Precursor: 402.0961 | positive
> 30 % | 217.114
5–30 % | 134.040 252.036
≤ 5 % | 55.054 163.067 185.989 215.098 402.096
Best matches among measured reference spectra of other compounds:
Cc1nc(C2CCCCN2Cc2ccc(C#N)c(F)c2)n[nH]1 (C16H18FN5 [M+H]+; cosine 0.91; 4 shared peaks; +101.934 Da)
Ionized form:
[M+H]+
If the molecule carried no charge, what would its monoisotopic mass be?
401.0877
Molecular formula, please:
C19H17ClFN5S
SMILES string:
N#Cc1cc(CN2CCC(Nc3ncnc4sc(Cl)cc34)CC2)ccc1F
MS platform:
Orbitrap ID-X
CE:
NCE 30%
